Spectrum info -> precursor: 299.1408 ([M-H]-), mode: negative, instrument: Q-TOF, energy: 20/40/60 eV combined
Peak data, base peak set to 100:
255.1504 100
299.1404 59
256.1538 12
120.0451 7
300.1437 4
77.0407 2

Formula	C17H20N2O3
Smiles	CC(CCc1cccn1C)NC(=O)c1ccc(C(=O)O)cc1
